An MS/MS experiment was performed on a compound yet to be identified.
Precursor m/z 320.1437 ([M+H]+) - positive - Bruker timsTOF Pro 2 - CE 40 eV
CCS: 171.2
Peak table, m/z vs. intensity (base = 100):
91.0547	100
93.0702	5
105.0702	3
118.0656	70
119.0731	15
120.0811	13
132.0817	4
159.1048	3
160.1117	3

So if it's [M+H]+, the molecule itself is 320.1437 - 1.0073 = 319.1364 Da.
Against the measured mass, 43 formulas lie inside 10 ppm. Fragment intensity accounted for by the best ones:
C24H17N +1.0 ppm, 100%
C16H18F5N +1.5 ppm, 100%
C16H21N3O2S +3.1 ppm, 100%
No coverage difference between C16H21N3O2S and C24H17N was observed; formula = C16H21N3O2S (+3.1 ppm, RDBE 8).
Identify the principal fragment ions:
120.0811 C8H10N+, loss of C8H12N2O2S
119.0731 C8H9N+, loss of C8H13N2O2S
118.0656 C8H8N+, loss of C8H14N2O2S
93.0702 C7H9+, loss of C9H13N3O2S
91.0547 C7H7+, loss of C9H15N3O2S; benzyl/tropylium
Substructures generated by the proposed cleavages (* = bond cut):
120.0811 *Cc1ccc(CN*)cc1
119.0731 *Cc1ccc(CN*)cc1
118.0656 *Cc1ccc(CN*)cc1
The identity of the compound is CC1(CS(=O)(=O)NCc2ccc(Cn3cccn3)cc2)CC1, formula C16H21N3O2S.
